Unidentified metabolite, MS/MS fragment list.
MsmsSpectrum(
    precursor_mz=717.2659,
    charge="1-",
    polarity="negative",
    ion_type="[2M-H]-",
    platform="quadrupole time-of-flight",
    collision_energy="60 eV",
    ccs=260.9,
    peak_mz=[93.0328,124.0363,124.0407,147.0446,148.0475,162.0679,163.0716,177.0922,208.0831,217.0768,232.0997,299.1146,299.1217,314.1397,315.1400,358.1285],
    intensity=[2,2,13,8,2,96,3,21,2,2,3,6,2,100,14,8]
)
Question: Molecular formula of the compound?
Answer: C19H21NO6
Question: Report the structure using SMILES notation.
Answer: COc1cc2c(cc1OC)C(CC(=O)O)N(C(=O)c1ccoc1C)CC2
